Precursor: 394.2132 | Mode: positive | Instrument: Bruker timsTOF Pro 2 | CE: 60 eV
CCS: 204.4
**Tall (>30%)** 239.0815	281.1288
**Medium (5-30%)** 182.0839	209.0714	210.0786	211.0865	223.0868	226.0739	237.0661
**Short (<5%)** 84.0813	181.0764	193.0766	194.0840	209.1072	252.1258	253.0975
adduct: [M+H]+
formula: C23H27N3O3
smiles: CCCn1c(-c2ccc(OCC(=O)N3CCCC3)c(OC)c2)nc2ccccc21
